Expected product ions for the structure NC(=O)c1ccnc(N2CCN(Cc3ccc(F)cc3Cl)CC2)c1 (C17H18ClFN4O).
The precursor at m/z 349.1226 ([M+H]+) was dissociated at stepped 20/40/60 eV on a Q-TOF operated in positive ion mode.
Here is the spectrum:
107.029:8,138.067:28,143.006:100,164.083:89,190.098:13,205.109:9,349.124:63
CCS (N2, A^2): 184.0
